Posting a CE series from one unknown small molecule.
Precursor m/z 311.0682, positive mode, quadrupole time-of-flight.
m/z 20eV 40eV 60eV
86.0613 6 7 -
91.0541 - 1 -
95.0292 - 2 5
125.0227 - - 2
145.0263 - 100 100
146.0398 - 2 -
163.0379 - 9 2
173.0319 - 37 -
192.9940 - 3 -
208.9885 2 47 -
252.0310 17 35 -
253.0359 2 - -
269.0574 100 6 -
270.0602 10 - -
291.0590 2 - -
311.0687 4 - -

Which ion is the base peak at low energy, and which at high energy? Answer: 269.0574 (C9H12F3N2O2S+) and 145.0263 (C7H4F3+), respectively.
Adduct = [M+H]+
Fragments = 269.0574 C9H12F3N2O2S+, 252.0310 C9H9F3NO2S+, 208.9885 C7H4F3O2S+, 145.0263 C7H4F3+
Formula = C11H13F3N2O3S
Smiles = CC(=O)NCCNS(=O)(=O)c1cccc(C(F)(F)F)c1
